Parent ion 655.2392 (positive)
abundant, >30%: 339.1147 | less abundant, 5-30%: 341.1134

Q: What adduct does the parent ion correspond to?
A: [2M+Na]+
Q: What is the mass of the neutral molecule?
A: 316.1245
Q: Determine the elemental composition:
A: C17H20N2O2S
Q: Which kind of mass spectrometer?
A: Bruker timsTOF Pro 2
Q: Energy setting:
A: 40 eV
Q: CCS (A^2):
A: 251.4
